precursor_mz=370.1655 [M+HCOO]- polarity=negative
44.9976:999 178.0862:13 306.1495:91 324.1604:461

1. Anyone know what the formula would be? C20H23NO3
2. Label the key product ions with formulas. 324.1604 C20H22NO3-; 306.1495 C20H20NO2-
3. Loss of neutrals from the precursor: CH2O2 (formic acid from the adduct) to 324.1604
4. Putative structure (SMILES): c1ccc2c(c1)CC(O)(CNC(=O)c1ccc(OC(C)C)cc1)C2
5. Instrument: Orbitrap ID-X
6. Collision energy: NCE 15
